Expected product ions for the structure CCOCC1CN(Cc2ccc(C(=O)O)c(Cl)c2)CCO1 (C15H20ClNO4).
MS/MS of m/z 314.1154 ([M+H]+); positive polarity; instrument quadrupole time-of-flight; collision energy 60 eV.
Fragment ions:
s (above 30% of base peak): 141.010
m (5-30%): 77.039, 105.034, 169.005
Ion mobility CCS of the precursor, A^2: 179.0
